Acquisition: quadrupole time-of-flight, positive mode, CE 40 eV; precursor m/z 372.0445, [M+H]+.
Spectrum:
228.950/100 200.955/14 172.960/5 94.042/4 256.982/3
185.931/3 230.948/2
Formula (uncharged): C15H18BrNO5
Molecular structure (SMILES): CCOc1c(Br)cc(C(=O)N(CC(=O)O)C2CC2)cc1OC
